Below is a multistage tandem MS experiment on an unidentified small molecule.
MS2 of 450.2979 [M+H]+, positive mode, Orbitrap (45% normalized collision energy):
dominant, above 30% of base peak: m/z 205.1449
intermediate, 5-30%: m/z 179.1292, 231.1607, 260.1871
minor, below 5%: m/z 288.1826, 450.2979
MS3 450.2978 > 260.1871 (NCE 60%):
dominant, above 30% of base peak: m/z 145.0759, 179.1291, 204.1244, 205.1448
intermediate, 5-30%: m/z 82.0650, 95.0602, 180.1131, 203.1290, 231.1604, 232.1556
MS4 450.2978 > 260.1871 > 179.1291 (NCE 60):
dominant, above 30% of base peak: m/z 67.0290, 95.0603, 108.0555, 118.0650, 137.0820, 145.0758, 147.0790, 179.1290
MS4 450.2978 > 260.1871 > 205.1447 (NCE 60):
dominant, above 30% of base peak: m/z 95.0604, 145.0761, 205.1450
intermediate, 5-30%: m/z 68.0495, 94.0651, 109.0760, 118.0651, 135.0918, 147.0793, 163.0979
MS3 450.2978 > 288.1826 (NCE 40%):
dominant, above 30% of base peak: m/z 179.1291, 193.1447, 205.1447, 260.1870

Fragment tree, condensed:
C25H36N7O+ -(C11H14N2O)-> C14H22N5+ -(C5H7N)-> C9H15N4+
C25H36N7O+ -(C11H14N2O)-> C14H22N5+ -(C3H5N)-> C11H17N4+
C25H36N7O+ -(C10H14N2)-> C15H22N5O+
- Molecular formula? C25H35N7O
- Propose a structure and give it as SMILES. Cc1cc(N2CCCC2)nc(N2CCN(CC(=O)N3CCN(c4ccccc4)CC3)CC2)n1
- So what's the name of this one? 2-{4-[4-methyl-6-(pyrrolidin-1-yl)pyrimidin-2-yl]piperazin-1-yl}-1-(4-phenylpiperazin-1-yl)ethan-1-one
